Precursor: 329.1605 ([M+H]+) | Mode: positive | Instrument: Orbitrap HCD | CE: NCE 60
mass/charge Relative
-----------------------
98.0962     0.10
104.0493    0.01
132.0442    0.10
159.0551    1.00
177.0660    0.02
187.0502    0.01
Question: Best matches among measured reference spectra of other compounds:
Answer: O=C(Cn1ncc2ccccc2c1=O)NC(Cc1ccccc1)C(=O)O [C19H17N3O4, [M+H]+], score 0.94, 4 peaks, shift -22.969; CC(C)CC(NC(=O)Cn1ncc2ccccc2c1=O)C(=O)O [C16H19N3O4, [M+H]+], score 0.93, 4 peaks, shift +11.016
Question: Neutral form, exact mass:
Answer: 328.1535
Question: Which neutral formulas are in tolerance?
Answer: C13H25FO8 (-0.4 ppm), C17H20N4O3 (-1.0 ppm), C12H21ClN8O (+1.6 ppm), C10H26ClN6O2P (-3.4 ppm); 23 CHNOPSFCl formulas within 5 ppm
Question: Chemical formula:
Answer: C17H20N4O3
Question: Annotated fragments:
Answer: 159.0551 C9H7N2O+; 132.0442 C8H6NO+; 98.0962 C6H12N+
Question: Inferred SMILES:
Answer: NC(=O)C1(NC(=O)Cn2ncc3ccccc3c2=O)CCCCC1
